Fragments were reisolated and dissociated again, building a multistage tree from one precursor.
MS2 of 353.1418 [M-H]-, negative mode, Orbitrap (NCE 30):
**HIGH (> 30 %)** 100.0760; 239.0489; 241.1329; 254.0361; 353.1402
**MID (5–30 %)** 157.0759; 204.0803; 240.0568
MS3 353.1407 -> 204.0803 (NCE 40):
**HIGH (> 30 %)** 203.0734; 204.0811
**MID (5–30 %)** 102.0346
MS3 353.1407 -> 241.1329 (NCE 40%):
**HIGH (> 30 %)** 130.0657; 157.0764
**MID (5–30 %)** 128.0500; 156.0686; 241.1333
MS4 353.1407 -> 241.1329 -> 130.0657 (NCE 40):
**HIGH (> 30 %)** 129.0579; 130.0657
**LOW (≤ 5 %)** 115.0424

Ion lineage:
C21H22ClN2O- -(C6H12ClNO)-> C15H10N-
C21H22ClN2O- -(C6H5Cl)-> C15H17N2O- -(C6H9NO)-> C9H8N-
1. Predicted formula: C21H23ClN2O
2. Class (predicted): Organoheterocyclic compounds > Indoles and derivatives > Indoles
3. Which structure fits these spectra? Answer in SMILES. CC(C)CC(=O)NCC(c1ccccc1Cl)c1c[nH]c2ccccc12
